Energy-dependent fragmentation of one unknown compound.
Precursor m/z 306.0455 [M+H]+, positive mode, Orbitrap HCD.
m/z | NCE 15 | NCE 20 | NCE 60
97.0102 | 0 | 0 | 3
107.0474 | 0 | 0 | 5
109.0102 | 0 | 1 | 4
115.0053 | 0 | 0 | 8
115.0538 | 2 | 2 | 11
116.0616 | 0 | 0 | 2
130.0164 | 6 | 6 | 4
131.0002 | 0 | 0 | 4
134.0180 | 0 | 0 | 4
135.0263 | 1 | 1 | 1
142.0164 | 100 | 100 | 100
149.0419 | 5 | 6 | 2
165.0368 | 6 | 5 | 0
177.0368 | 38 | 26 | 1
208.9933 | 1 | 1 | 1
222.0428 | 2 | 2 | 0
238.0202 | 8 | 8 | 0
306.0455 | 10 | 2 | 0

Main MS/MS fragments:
177.0368 C10H9OS+; 142.0164 C5H5ClN3+
Formula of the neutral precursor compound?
C14H12ClN3OS
Predicted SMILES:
Clc1cnc(NCC(c2ccsc2)c2ccco2)nc1
